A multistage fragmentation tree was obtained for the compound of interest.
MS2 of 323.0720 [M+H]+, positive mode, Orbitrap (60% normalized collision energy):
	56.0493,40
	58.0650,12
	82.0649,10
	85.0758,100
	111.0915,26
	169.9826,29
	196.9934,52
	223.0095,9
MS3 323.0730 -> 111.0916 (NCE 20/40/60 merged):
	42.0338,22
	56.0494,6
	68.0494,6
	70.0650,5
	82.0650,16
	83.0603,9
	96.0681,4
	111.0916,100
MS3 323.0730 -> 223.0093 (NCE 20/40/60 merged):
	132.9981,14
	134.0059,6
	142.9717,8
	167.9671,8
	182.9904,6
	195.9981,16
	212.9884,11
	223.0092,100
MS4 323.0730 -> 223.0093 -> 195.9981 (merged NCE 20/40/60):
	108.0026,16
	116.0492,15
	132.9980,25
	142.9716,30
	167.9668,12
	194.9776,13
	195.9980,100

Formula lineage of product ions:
C14H16ClN4OS+ -(C8H5ClN2OS)-> C6H11N2+
C14H16ClN4OS+ -(C4H8N2O)-> C10H8ClN2S+ -(CHN)-> C9H7ClNS+
Question: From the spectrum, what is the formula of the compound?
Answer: C14H15ClN4OS
Question: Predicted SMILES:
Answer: O=C1CN(C2CN(c3nc4c(Cl)cccc4s3)C2)CCN1
